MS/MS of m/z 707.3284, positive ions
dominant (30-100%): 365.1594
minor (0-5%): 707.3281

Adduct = [2M+Na]+
Formula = C18H22N4O3
Fragments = 365.1594 C18H22N4NaO3+
Instrument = Bruker timsTOF Pro 2
Collision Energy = 20 eV
Ccs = 256.5
